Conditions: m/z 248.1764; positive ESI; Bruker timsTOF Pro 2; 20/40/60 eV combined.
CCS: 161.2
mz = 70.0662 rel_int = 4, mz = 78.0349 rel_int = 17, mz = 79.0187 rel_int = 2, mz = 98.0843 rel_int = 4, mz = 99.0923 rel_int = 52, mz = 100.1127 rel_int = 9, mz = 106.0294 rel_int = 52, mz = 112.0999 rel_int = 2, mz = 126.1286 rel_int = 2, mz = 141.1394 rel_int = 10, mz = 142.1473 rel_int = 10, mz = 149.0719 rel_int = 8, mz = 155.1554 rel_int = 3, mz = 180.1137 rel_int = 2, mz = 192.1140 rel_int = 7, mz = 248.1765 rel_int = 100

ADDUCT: [M+H]+
FORMULA: C14H21N3O
FRAGMENTS: 142.1473 C8H18N2+, 141.1394 C8H17N2+, 106.0294 C6H4NO+, 99.0923 C5H11N2+, 78.0349 C5H4N+
GROUPS: tertiary amine; nitrile; piperazine; furan
SMILES: c1(C#N)ccc(CN2CCN(C)CC2C(C)C)o1
